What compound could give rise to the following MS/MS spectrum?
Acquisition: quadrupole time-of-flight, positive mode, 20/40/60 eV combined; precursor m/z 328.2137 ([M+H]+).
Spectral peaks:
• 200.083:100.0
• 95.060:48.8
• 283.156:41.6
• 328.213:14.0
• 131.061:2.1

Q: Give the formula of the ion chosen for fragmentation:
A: C18H26N5O+
Q: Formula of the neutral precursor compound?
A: C18H25N5O
Q: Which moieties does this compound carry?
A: amide; tertiary amine; pyridine; pyrazole
Q: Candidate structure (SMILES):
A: C(CNC(=O)c1ccc(-n2nc(C)cc2C)nc1)(C1CC1)N(C)C
